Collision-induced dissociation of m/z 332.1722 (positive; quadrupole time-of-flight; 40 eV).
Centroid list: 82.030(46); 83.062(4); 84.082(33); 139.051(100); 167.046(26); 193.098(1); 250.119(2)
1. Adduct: [M+H]+
2. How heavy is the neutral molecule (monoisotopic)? 331.1644
3. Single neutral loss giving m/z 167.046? C9H15N3
4. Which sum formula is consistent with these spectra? C16H21N5O3
5. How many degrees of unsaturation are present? 9
6. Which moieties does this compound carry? amide; piperidine; imidazole; pyrimidine
7. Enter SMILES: Cc1nccn1C1CCCN(C(=O)Cn2ccc(=O)n(C)c2=O)C1
